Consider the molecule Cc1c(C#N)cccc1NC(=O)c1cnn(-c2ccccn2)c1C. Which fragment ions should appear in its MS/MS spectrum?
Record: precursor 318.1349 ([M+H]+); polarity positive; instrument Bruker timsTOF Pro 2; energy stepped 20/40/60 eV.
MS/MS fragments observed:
78.0348 202 C5H4N+
117.0584 40 C8H7N+
119.0614 46 C7H7N2+
131.0624 61 C8H7N2+
145.0412 107 C8H5N2O+
160.0882 86 C9H10N3+
186.0675 926 C10H8N3O+
318.1354 999 C18H16N5O+
CCS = 182.3
